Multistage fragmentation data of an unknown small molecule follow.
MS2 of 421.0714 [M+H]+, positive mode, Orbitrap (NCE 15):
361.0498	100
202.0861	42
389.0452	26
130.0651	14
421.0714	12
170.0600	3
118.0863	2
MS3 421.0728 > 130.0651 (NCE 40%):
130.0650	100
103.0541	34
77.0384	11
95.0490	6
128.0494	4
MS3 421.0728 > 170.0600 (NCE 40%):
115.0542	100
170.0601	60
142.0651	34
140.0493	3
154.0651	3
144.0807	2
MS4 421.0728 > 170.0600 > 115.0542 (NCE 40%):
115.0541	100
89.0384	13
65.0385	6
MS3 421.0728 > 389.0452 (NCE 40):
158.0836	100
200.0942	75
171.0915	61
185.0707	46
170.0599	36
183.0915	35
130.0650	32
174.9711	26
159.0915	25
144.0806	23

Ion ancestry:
C20H19Cl2N2O4+ -(C11H11Cl2NO4)-> C9H8N+
C20H19Cl2N2O4+ -(C9H11Cl2NO3)-> C11H8NO+ -(C2HNO)-> C9H7+
C20H19Cl2N2O4+ -(CH4O)-> C19H15Cl2N2O3+
1. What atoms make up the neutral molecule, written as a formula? C20H18Cl2N2O4
2. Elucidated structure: COC(=O)C(Cc1c[nH]c2ccccc12)NC(=O)COc1ccc(Cl)cc1Cl
